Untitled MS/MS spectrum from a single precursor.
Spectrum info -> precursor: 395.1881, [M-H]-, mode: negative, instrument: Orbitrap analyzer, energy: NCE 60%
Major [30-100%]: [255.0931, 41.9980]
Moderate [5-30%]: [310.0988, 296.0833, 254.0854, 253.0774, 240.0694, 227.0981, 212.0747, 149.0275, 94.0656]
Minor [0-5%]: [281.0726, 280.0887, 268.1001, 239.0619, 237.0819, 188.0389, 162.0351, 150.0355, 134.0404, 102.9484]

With [M-H]- as the ion type, we get M = 395.1881 + 1.0073 = 396.1954.
Candidates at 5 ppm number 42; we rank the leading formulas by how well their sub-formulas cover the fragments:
C22H25FN4O2 -2.0 ppm, 99%
C15H33N4O4PS -1.6 ppm, 97%
C23H29N2O2P -3.3 ppm, 96%
C13H27F2N8O2P -2.2 ppm, 93%
C13H28N6O8 -3.7 ppm, 91%
Fragment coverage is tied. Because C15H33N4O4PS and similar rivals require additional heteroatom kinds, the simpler C22H25FN4O2 is chosen (-2.0 ppm; RDBE 12).
Going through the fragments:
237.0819 C15H10FN2-, loss of C7H14N2O2
227.0981 C14H12FN2-, loss of C8H12N2O2
212.0747 C13H9FN2-, loss of C9H15N2O2
94.0656 C6H8N-, loss of C16H16FN3O2
41.9980 CNO-, loss of C21H24FN3O; cyanate
Fragment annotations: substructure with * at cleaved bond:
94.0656 *c1[nH]c(C)c(*)c1C
Our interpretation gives Toceranib (C22H25FN4O2): Cc1[nH]c(C=C2C(=O)Nc3ccc(F)cc32)c(C)c1C(=O)NCCN1CCCC1
